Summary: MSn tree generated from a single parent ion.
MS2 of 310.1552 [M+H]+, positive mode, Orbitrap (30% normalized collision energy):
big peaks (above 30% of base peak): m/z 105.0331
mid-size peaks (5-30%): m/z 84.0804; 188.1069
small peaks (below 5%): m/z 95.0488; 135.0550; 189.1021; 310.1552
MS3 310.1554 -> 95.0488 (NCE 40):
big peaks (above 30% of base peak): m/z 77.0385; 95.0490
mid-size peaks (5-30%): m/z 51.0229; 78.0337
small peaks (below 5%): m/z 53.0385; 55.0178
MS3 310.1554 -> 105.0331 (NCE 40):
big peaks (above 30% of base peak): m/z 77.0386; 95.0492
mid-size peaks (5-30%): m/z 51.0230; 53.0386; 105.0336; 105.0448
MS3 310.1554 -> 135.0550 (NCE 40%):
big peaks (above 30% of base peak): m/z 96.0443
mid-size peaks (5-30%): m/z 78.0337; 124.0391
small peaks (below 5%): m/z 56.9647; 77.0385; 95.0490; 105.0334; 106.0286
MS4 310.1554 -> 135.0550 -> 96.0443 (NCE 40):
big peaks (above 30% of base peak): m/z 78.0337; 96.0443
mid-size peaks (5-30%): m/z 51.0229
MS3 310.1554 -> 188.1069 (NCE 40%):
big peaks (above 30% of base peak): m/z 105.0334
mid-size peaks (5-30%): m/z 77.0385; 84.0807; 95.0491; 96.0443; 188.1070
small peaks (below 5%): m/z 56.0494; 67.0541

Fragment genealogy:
C18H20N3O2+ -(C12H13N3O)-> C6H7O+
C18H20N3O2+ -(C11H15N3O)-> C7H5O+
C18H20N3O2+ -(C11H13NO)-> C7H7N2O+ -(C2HN)-> C5H6NO+
C18H20N3O2+ -(C6H6N2O)-> C12H14NO+
formula	C18H19N3O2
smiles	O=C(NC1CCCN(C(=O)c2ccccc2)C1)c1ccccn1
